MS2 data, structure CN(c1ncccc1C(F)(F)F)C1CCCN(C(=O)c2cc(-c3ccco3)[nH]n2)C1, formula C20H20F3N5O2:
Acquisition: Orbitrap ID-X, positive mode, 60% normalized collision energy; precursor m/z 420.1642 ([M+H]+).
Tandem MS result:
84.0803 : 0.34 | 105.0331 : 0.04 | 105.0443 : 0.03 | 120.0803 : 0.08 | 135.1039 : 0.07 | 161.0343 : 0.11 | 179.0450 : 1.00 | 244.1084 : 0.03
